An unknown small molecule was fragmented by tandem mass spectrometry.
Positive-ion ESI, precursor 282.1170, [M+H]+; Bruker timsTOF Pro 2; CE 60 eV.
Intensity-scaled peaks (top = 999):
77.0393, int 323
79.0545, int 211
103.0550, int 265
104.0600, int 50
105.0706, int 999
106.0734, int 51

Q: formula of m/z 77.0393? C6H5+. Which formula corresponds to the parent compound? C14H19NO3S. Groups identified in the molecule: amide, benzene ring. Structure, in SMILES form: Cc1ccccc1CC(=O)N(C)C1CCS(=O)(=O)C1. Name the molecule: N-(1,1-dioxo-1lambda6-thiolan-3-yl)-N-methyl-2-(2-methylphenyl)acetamide.
